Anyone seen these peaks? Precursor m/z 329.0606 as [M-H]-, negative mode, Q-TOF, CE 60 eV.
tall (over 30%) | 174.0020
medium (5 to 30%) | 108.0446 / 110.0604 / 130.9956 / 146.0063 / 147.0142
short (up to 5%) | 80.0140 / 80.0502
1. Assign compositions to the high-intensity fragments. 174.0020 C9H4NOS-; 146.0063 C8H4NS-; 130.9956 C8H3S-; 110.0604 C6H8NO-; 108.0446 C6H6NO-
2. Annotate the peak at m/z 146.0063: C8H4NS-
3. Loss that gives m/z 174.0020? C7H9NO3
4. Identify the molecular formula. C16H14N2O4S
5. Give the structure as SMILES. N#CC1(C(=O)Nc2ccc3sc(C(=O)O)cc3c2)CCOCC1
